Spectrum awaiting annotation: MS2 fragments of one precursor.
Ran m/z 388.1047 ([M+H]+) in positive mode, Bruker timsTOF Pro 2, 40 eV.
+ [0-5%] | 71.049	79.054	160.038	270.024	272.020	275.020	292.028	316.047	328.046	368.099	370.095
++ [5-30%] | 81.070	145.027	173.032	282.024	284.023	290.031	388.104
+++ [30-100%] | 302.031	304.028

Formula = C17H17ClF3N3O2
Name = 4-chloro-5-{[2-(oxolan-2-yl)ethyl]amino}-2-[3-(trifluoromethyl)phenyl]-2,3-dihydropyridazin-3-one
Smiles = O=c1c(Cl)c(NCCC2CCCO2)cnn1-c1cccc(C(F)(F)F)c1
